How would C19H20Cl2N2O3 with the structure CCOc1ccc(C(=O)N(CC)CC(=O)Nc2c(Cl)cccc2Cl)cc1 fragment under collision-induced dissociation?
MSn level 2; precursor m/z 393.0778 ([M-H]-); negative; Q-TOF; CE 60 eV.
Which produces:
picco 92.0268 int. 0.33 / picco 121.0646 int. 0.06 = C8H9O- / picco 123.9955 int. 0.07 = C6H3ClN- / picco 146.0248 int. 0.28 / picco 148.0396 int. 0.11 / picco 159.9715 int. 0.17 = C6H4Cl2N- / picco 176.0718 int. 1.00 = C10H10NO2-
Ion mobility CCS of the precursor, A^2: 193.5
